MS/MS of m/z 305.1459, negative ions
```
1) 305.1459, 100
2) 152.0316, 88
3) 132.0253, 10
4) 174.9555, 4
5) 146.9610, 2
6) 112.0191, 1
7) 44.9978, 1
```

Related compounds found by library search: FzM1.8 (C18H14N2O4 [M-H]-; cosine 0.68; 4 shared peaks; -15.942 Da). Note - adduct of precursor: [M-H]-. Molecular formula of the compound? C17H20F2N2O. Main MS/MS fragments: 152.0316 C8H4F2N-, 132.0253 C8H3FN-. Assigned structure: CC1(C)CCC(NC(=O)c2cc3c(F)cc(F)cc3[nH]2)CC1. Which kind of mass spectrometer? Orbitrap ID-X. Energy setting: merged NCE 20/45/60.
